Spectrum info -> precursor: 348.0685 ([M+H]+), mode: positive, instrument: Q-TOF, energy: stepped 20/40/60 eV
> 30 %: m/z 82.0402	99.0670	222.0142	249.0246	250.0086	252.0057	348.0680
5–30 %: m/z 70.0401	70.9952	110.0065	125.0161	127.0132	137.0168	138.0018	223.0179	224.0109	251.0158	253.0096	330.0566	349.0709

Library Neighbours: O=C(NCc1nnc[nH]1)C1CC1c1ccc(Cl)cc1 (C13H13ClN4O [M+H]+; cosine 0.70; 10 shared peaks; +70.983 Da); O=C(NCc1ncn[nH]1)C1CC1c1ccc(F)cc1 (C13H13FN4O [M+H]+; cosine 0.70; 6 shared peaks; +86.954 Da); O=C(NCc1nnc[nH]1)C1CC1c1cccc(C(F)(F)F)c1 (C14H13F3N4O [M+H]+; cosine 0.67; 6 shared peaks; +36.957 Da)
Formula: C15H14ClN5OS
Groups: amide, benzene ring, thiazole, aryl chloride
Smiles: O=C(Cc1csc(Cc2cccc(Cl)c2)n1)NCc1nnc[nH]1
